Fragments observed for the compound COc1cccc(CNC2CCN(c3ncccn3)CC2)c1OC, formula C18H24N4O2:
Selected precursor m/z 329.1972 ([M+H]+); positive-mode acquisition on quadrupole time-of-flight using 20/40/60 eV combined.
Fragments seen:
Peak m/z	height	Ion
136.052	100
151.076	70	C9H11O2+
135.045	30	C8H7O2+
91.055	19	C7H7+
329.198	13	C18H25N4O2+
162.103	8	C9H12N3+
108.056	5	C5H6N3+
134.072	3	C7H8N3+
77.039	2	C6H5+
122.071	2	C6H8N3+
121.065	2	C8H9O+
123.081	2	C8H11O+
CCS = 181.8
